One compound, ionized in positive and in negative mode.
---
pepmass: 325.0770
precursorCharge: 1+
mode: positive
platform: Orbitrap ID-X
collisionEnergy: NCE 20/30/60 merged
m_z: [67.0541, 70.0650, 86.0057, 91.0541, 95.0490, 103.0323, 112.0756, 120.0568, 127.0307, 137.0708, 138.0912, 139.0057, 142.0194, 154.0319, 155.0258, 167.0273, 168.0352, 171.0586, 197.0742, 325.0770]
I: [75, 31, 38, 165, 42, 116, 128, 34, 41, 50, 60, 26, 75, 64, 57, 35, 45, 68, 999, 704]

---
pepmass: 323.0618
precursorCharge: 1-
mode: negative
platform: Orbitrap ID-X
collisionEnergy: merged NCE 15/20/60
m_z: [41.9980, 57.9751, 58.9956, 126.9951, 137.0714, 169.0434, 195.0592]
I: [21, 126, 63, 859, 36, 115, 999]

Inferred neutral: 324.0697 from 325.0770 as [M+H]+; 324.0691 from 323.0618 as [M-H]-
1. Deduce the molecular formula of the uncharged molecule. C15H17ClN2O2S
2. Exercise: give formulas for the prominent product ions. from the [M+H]+ precursor, 197.0742 C9H13N2OS+; 171.0586 C7H11N2OS+; 142.0194 C5H6N2OS+; 91.0541 C7H7+; 67.0541 C5H7+
3. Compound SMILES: CCCc1cc(=O)nc(SCCOc2ccc(Cl)cc2)[nH]1
